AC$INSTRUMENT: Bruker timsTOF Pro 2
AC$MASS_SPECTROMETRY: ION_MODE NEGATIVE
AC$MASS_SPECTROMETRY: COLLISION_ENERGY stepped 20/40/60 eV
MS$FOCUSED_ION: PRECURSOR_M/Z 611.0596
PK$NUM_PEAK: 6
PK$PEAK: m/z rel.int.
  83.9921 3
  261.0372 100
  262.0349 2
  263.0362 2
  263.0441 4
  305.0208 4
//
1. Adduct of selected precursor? [2M-H]-
2. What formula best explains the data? C10H14N2O5S2
3. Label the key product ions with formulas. 261.0372 C9H13N2O3S2-; 83.9921 C3H2NS-
4. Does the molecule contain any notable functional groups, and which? carboxylic acid, sulfonamide
5. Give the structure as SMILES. O=C(O)c1nscc1S(=O)(=O)NCC1CCCOC1
